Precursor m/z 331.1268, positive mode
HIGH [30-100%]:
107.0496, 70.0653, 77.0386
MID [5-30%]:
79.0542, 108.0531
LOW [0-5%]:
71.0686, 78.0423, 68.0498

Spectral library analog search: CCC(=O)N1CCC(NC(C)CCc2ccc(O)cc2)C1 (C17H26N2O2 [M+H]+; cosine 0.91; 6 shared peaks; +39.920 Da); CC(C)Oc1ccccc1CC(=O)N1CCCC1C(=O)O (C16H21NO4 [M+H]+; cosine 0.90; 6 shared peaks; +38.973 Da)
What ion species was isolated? [M+H]+
Formulas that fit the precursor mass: C16H21F2O3P (-0.3 ppm), C15H17F3N2O3 (+1.2 ppm), C21H18N2S (+1.4 ppm), C11H19N6O4P (-3.1 ppm), C14H22ClF3O3 (-4.3 ppm); 65 CHNOPSFCl formulas within 10 ppm
Identify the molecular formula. C15H17F3N2O3
Exercise: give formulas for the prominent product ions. 107.0496 C7H7O+; 79.0542 C6H7+; 77.0386 C6H5+; 70.0653 C4H8N+; 68.0498 C4H6N+
Which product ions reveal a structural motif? 77.0386 = phenyl; 70.0653 = pyrrolinium (proline/pyrrolidine immonium)
Proposed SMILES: O=C(NCC(F)(F)F)C1CCCN1C(=O)Cc1ccccc1O
Putative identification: 1-[2-(2-hydroxyphenyl)acetyl]-N-(2,2,2-trifluoroethyl)pyrrolidine-2-carboxamide
Instrument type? Bruker timsTOF Pro 2
CE: 60 eV
Collision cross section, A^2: 170.5
